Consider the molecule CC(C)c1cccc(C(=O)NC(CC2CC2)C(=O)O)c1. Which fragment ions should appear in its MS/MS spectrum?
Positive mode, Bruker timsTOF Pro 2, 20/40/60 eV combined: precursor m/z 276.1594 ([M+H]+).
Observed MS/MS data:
+++, 30-100%: m/z 91.055 [C7H7+], 147.081 [C10H11O+]
++, 5-30%: m/z 119.086 [C9H11+], 276.160 [C16H22NO3+]
+, 0-5%: m/z 77.039 [C6H5+], 103.055 [C8H7+], 104.062 [C8H8+], 117.070 [C9H9+]
